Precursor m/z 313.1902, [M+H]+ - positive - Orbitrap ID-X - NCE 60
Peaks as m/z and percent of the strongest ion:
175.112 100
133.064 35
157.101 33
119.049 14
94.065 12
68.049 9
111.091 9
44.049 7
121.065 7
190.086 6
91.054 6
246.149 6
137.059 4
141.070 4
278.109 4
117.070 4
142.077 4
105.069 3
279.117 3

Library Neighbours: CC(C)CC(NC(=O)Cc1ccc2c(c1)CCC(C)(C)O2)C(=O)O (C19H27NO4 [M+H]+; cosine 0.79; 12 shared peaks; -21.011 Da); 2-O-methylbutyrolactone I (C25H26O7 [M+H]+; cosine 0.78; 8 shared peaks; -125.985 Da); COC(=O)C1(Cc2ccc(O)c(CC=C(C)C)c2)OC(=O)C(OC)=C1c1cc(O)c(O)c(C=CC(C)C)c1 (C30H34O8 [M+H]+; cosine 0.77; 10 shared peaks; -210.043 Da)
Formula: C19H24N2O2
Fragments: 175.112 C12H15O+; 157.101 C12H13+; 133.064 C9H9O+; 119.049 C8H7O+; 111.091 C6H11N2+; 94.065 C6H8N+; 68.049 C4H6N+; 44.049 C2H6N+
Diagnostic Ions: 91.054 = benzyl/tropylium
Smiles: CC1(C)CCc2cc(CC(=O)NCCn3cccc3)ccc2O1
